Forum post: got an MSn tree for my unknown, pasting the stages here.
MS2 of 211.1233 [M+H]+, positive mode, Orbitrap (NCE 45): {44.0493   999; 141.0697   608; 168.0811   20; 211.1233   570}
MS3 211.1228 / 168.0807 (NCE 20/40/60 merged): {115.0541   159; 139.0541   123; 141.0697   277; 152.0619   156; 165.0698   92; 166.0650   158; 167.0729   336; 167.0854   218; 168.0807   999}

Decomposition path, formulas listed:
C14H15N2+, minus C2H5N gives C12H10N+
FORMULA: C14H14N2
CLASS: Naphthalenes
NAME: naphazoline
SMILES: c1ccc2c(CC3=NCCN3)cccc2c1
